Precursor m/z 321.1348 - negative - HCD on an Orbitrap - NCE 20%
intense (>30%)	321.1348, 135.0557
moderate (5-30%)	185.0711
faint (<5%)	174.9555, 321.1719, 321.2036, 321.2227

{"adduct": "[M-H]-", "formula": "C18H18N4O2", "groups": "amide, benzene ring, indole, pyrimidine", "smiles": "O=C(NCCn1cnc(C2CC2)cc1=O)c1ccc2cc[nH]c2c1"}
